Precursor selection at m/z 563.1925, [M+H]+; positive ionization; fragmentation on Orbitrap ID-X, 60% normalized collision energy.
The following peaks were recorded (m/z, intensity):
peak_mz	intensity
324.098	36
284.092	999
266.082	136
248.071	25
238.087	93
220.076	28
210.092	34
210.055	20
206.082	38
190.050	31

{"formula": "C32H26N4O6", "smiles": "COc1cc2nccc(Oc3ccc(NC(=O)c4cc5c(n(-c6ccccc6)c4=O)CCCC5=O)nc3)c2cc1OC"}
